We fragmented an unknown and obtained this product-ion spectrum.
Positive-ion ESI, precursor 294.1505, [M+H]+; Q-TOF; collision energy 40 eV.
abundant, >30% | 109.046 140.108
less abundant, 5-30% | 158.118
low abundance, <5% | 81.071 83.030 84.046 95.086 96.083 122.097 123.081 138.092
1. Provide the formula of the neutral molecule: C16H20FNO3
2. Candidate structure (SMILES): O=C(O)CCC1CCCCN1C(=O)Cc1ccc(F)cc1
3. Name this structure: 3-{1-[2-(4-fluorophenyl)acetyl]piperidin-2-yl}propanoic acid
